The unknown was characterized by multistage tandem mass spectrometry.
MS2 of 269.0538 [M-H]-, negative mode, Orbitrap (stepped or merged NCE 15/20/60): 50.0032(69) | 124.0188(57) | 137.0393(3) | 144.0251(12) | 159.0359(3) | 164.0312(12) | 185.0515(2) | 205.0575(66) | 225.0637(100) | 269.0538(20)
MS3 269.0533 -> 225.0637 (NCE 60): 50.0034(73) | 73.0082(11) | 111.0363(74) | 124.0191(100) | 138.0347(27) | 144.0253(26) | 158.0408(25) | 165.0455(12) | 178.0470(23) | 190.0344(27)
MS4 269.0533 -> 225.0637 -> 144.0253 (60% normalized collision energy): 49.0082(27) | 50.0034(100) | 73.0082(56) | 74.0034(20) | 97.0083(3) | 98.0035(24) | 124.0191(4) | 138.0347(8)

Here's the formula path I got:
C12H8F3N2O2- -(CO2)-> C11H8F3N2-
{"formula": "C12H9F3N2O2", "smiles": "Cc1nn(-c2cccc(F)c2)c(C(F)F)c1C(=O)O"}
